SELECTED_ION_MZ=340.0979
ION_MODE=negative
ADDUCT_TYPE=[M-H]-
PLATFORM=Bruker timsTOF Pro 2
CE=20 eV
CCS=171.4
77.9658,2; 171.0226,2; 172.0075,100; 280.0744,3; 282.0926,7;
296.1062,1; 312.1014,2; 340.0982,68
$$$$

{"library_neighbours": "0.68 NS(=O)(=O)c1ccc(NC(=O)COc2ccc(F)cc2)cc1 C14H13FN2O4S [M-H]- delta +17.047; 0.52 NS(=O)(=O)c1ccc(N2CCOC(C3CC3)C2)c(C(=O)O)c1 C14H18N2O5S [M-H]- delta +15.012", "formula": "C14H19N3O5S", "smiles": "NS(=O)(=O)c1ccc(OCC(=O)NC2CCCCNC2=O)cc1", "name": "N-(2-oxoazepan-3-yl)-2-(4-sulfamoylphenoxy)acetamide"}
